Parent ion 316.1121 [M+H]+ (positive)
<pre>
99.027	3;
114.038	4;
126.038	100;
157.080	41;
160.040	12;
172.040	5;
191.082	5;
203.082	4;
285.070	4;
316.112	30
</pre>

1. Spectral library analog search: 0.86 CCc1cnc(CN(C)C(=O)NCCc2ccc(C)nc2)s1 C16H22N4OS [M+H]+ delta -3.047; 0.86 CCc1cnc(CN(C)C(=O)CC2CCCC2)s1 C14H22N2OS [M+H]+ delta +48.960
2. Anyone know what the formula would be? C16H17N3O2S
3. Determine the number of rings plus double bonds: 10
4. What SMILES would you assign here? CCc1cnc(CN(C)C(=O)Cc2noc3ccccc23)s1
5. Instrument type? Bruker timsTOF Pro 2
6. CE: 20 eV
7. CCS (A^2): 172.5
